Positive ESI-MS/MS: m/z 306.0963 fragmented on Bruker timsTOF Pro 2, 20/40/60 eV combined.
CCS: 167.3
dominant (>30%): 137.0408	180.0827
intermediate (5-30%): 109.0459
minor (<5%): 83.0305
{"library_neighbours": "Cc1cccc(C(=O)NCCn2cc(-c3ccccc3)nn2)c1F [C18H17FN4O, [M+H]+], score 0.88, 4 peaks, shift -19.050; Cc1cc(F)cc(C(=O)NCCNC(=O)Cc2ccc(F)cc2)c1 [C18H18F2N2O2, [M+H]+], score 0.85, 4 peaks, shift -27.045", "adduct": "[M+H]+", "formula": "C16H16FNO2S", "fragments": "180.0827 C10H11FNO+; 137.0408 C8H6FO+; 109.0459 C7H6F+", "diagnostic_ions": "109.0459 = fluorobenzyl", "rdbe": "9", "groups": "amide; benzene ring; aryl fluoride", "smiles": "Cc1ccc(F)c(C(=O)NCCS(=O)c2ccccc2)c1", "name": "N-[2-(benzenesulfinyl)ethyl]-2-fluoro-5-methylbenzamide"}
